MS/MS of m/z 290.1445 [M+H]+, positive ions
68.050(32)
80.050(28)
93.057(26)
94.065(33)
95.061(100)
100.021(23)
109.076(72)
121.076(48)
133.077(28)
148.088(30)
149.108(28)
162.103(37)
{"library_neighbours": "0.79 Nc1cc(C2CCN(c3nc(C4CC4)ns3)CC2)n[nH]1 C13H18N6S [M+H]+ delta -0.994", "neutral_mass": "289.1361", "formula": "C14H19N5S", "smiles": "Cc1cc(C2CCN(c3nc(C4CC4)ns3)CC2)[nH]n1", "instrument": "Bruker timsTOF Pro 2", "collision_energy": "60 eV", "ccs": "170.8"}
